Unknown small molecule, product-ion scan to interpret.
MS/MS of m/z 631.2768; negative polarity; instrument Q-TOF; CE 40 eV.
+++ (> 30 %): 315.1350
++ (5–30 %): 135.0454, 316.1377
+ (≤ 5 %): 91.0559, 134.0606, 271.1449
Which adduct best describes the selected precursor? [2M-H]-. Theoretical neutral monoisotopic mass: 316.1423. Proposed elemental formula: C17H20N2O4. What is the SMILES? C(=O)(Cc1ccc(C(=O)O)cc1)NC(CC)c1c(C)noc1C.
